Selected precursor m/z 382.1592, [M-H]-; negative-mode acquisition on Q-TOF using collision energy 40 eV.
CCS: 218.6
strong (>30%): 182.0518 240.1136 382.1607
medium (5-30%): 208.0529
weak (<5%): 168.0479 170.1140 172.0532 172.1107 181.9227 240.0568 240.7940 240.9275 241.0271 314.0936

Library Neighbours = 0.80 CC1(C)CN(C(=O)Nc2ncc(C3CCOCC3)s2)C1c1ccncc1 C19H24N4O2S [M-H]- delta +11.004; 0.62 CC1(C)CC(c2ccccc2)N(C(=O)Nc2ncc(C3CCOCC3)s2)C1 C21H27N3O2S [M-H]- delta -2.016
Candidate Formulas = C21H25N3O2S (-0.7 ppm), C19H24F3N3S (+5.7 ppm), C24H21N3O2 (+8.1 ppm); 78 CHNOPSFCl formulas within 10 ppm
Formula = C21H25N3O2S
Fragments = 182.0518 C8H10N2OS-, 168.0479 C8H10NOS-
Rdbe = 11
Groups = urea, benzene ring, thiazole
Smiles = c1ccccc1C1N(C(=O)Nc2ncc(C3CCOCC3)s2)CC12CCC2
